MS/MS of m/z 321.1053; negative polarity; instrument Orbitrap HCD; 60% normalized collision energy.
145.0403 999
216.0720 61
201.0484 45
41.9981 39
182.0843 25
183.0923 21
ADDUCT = [M-H]-
NEUTRAL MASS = 322.1140
CANDIDATE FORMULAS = C12H15FN8S (+0.4 ppm), C10H17F2N6O2P (+2.2 ppm), C9H22ClF2N4O2P (-3.5 ppm), C19H18N2OS (-4.4 ppm); 31 CHNOPSFCl formulas within 5 ppm
FORMULA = C19H18N2OS
DIAGNOSTIC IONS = 41.9981 = cyanate
NAME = INH6
SMILES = Cc1cc(C)c(-c2csc(NC(=O)c3ccccc3)n2)c(C)c1
